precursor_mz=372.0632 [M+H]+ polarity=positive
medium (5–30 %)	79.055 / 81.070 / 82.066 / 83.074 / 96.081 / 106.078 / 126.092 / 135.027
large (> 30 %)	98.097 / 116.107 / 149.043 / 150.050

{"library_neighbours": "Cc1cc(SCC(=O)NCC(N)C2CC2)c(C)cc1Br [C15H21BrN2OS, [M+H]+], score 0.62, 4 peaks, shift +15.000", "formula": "C16H22BrNO2S", "fragments": "150.050 C9H10S+, 149.043 C9H9S+, 135.027 C8H7S+, 116.107 C6H14NO+, 98.097 C6H12N+, 96.081 C6H10N+, 82.066 C5H8N+, 81.070 C6H9+", "smiles": "Cc1cc(SCC(=O)N2CCC(C)C2CO)c(C)cc1Br", "instrument": "Bruker timsTOF Pro 2", "collision_energy": "60 eV", "ccs": "174.0"}
